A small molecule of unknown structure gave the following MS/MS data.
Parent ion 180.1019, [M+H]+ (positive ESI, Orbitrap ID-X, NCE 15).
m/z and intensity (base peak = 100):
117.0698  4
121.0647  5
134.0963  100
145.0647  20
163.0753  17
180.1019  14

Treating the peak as [M+H]+ leaves a neutral of 180.1019 - 1.0073 = 179.0946 Da.
Within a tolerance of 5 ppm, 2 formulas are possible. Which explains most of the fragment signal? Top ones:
C10H13NO2 0.0 ppm, 86%
C5H14ClN5 +4.7 ppm, 0%
C10H13NO2 explains m/z 134.0963 as C9H12N+, a fragment for which C5H14ClN5 has no subformula.
Highest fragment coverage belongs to C10H13NO2, which deviates by 0.0 ppm and has RDBE 5.
Fragment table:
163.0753 C10H11O2+, loss of ammonia (H3N)
145.0647 C10H9O+, loss of H5NO
134.0963 C9H12N+, loss of formic acid (or H2O + CO) (CH2O2)
121.0647 C8H9O+, loss of C2H5NO
117.0698 C9H9+, loss of CH5NO2
Bond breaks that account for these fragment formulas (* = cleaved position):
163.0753 *C(Cc1ccc(C)cc1)C(=O)O
145.0647 *C(=O)C(*)Cc1ccc(C)cc1
134.0963 *C(N)Cc1ccc(C)cc1
117.0698 *C(*)Cc1ccc(C)cc1
ID: Cc1ccc(CC(N)C(=O)O)cc1  FORMULA: C10H13NO2
